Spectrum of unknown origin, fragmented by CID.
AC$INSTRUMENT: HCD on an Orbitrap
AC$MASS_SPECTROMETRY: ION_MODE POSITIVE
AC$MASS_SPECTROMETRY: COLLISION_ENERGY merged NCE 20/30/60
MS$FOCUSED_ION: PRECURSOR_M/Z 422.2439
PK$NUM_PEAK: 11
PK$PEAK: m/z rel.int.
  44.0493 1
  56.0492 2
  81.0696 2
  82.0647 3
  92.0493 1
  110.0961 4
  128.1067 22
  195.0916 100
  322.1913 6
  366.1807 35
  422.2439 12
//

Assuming [M+H]+, subtracting the adduct gives 422.2439 - 1.0073 = 421.2366 Da for the neutral.
Mass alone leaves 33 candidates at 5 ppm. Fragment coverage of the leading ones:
C16H33FN7O3P -0.1 ppm, 100%
C25H31N3O3 +0.2 ppm, 100%
C18H31N9OS -1.4 ppm, 97%
C19H32N7O2P +2.6 ppm, 100%
C18H28FN9O2 +3.9 ppm, 100%
Equal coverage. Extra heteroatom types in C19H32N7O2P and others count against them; C25H31N3O3 stands (+0.2 ppm, RDBE 12).
Major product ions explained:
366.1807 C21H24N3O3+, loss of butene (C4H8)
322.1913 C20H24N3O+, loss of a Boc group, as isobutene + CO2 (C5H8O2)
195.0916 C13H11N2+, loss of C12H21NO3
128.1067 C7H14NO+, loss of C18H18N2O2
110.0961 C7H12N+, loss of C18H20N2O3
Substructures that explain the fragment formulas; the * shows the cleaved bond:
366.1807 *OC(=O)N1CCC(C(CO)n2c(-c3ccccc3)nc3ccccc32)CC1
322.1913 *N1CCC(C(CO)n2c(-c3ccccc3)nc3ccccc32)CC1
195.0916 *n1c(-c2ccccc2)nc2ccccc21
128.1067 *C(CO)C1CCN(*)CC1
Assigned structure c1(-c2ccccc2)nc2ccccc2n1C(CO)C1CCN(C(=O)OC(C)(C)C)CC1; molecular formula C25H31N3O3.
